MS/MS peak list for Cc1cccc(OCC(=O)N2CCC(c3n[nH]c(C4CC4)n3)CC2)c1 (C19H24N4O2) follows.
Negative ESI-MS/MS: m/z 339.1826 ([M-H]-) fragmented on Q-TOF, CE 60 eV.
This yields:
strong (>30%): 107.050 134.072 147.080 189.114 191.130
medium (5-30%): 106.066 149.095 160.088 161.085
weak (<5%): 162.103 174.105
Collision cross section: 193.8
